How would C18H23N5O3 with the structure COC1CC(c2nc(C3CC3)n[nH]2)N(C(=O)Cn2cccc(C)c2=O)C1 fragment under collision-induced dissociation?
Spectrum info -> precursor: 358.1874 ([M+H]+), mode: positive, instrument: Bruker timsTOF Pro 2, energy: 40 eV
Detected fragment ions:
m/z: 92.0499, 94.0657, 100.0762, 110.0721, 122.0610, 136.0880, 150.0558, 160.0880, 177.1143, 209.1404
abundance: 23.6, 5.6, 7.9, 39.1, 86.7, 13.1, 100.0, 13.4, 14.6, 45.2
ann: C6H6N+, C6H8N+, C5H10NO+, C5H8N3+, C7H8NO+, C7H10N3+, C8H8NO2+, C9H10N3+, C9H13N4+, C10H17N4O+
